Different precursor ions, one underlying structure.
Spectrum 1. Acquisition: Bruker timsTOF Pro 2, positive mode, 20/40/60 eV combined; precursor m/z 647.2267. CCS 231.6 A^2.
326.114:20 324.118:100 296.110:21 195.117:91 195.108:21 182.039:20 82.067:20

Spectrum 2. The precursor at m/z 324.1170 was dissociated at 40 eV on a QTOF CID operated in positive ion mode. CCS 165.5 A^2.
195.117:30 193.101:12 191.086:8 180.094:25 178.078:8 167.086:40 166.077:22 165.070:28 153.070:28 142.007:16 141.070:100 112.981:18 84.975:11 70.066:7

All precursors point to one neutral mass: 323.1097 from 647.2267 as [2M+H]+, 323.1097 from 324.1170 as [M+H]+.
{"formula": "C18H17N3OS", "fragments": "from the [2M+H]+ precursor, 324.118 C18H18N3OS+, 195.117 C15H15+, 182.039 C7H8N3OS+, 82.067 C5H8N+", "smiles": "O=C(c1csnn1)N1CCCC1Cc1cccc2ccccc12"}
